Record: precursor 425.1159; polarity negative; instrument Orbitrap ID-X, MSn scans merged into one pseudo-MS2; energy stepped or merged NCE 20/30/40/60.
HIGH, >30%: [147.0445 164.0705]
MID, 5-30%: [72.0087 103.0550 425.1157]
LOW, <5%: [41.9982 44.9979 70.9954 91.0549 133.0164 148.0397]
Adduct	[M-H]-
Precursor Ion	C22H21N2O5S-
Fragments	164.0705 C9H10NO2-; 147.0445 C9H7O2-; 103.0550 C8H7-; 91.0549 C7H7-; 72.0087 C2H2NO2-
Formula	C22H22N2O5S
Groups	carboxylic acid; amide; methoxy; benzene ring; thiazole
Smiles	COc1cccc(-c2nc(CC(=O)NC(Cc3ccccc3)C(=O)O)cs2)c1OC
